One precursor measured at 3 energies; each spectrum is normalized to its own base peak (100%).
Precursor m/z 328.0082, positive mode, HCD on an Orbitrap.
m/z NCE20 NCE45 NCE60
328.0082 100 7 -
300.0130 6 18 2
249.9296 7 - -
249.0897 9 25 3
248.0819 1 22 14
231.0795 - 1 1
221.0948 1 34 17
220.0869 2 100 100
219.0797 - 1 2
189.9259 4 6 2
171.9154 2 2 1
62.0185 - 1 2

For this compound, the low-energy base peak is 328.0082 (C15H11BrN3O+) and the high-energy base peak is 220.0869 (C14H10N3+).
adduct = [M+H]+
fragments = 300.0130 C14H11BrN3+, 249.0897 C15H11N3O+, 248.0819 C15H10N3O+, 221.0948 C14H11N3+, 220.0869 C14H10N3+
formula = C15H10BrN3O
class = Indoles
name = 1-Azakenpaullone
smiles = O=C1Cc2c([nH]c3ccc(Br)cc23)-c2ncccc2N1
